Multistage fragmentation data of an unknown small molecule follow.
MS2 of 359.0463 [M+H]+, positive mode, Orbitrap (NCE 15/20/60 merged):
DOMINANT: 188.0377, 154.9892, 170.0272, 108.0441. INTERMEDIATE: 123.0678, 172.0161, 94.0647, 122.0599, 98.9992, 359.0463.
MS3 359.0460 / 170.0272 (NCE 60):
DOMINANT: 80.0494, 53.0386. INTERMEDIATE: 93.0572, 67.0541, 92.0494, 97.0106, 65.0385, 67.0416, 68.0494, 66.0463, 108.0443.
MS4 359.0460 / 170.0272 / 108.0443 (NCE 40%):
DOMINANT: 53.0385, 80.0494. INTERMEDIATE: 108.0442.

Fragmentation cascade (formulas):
C14H16ClN2O5S+, minus C7H8ClNO3 gives C7H8NO2S+, minus CH2OS gives C6H6NO+
formula: C14H15ClN2O5S
smiles: NC(=O)C1CCS(=O)(=O)C12CN(C(=O)c1ccc(Cl)c(O)c1)C2
